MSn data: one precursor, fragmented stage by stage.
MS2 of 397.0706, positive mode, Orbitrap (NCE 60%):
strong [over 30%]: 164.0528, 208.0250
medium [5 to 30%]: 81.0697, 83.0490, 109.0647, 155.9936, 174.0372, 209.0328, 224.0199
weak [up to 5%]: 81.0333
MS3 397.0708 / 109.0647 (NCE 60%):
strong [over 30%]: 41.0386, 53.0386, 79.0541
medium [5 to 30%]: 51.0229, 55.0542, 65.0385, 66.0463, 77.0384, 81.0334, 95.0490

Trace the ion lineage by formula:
C17H21N2O3S3+, minus C10H12N2O2S3 gives C7H9O+
{"adduct": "[M+H]+", "formula": "C17H20N2O3S3", "smiles": "O=S(=O)(NC(C)Cc1ccco1)c1cc(-c2nc(C)c(C)s2)sc1C"}
